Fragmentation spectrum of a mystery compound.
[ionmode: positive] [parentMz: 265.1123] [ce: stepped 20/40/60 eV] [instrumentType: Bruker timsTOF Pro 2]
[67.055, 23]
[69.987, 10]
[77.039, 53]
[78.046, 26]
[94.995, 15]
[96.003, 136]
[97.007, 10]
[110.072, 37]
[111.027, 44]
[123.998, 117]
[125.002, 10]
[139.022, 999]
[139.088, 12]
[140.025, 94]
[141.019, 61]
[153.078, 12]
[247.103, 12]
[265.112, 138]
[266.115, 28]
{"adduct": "[M+H]+", "precursor_ion": "C12H17N4OS+", "formula": "C12H16N4OS", "rdbe": "7", "smiles": "C(C)c1ccc(C(=O)NCc2nncn2CC)s1"}
